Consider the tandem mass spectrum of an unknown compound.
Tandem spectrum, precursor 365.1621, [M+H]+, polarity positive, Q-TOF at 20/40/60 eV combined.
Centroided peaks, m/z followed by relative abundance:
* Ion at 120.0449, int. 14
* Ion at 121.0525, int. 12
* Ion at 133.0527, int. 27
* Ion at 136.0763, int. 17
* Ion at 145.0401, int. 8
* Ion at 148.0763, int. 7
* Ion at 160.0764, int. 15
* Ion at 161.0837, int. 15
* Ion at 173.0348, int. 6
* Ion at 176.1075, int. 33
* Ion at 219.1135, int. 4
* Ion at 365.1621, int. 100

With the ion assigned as [M+H]+, the free molecule has mass 365.1621 - 1.0073 = 364.1548.
10 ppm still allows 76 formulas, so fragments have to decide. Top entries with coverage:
C17H21FN4O4 +0.4 ppm, 100%
C18H25N2O4P -1.0 ppm, 100%
C19H25ClN2O3 -1.5 ppm, 100%
C20H20N4O3 +3.5 ppm, 100%
Parsimony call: C20H20N4O3 (+3.5 ppm, RDBE 13) beats C17H21FN4O4, which covers the fragments equally but needs more heteroatom kinds.
With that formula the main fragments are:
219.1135 C12H15N2O2+, loss of C8H6N2O
176.1075 C11H14NO+, loss of C9H7N3O2
173.0348 C9H5N2O2+, loss of C11H16N2O
160.0764 C10H10NO+, loss of C10H11N3O2
148.0763 C9H10NO+, loss of C11H11N3O2
145.0401 C8H5N2O+, loss of C12H16N2O2
136.0763 C8H10NO+, loss of C12H11N3O2
120.0449 C7H6NO+, loss of C13H15N3O2
Proposed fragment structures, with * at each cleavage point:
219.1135 *C(=O)NC1CCN(c2ccccc2OC)C1
176.1075 *C1CCN(c2ccccc2OC)C1
173.0348 *C(=O)c1n[nH]c(=O)c2ccccc12
160.0764 *Oc1ccccc1N1CCC(*)C1
Hit: N-[1-(2-methoxyphenyl)pyrrolidin-3-yl]-4-oxo-3,4-dihydrophthalazine-1-carboxamide, C20H20N4O3, COc1ccccc1N1CCC(NC(=O)c2n[nH]c(=O)c3ccccc23)C1
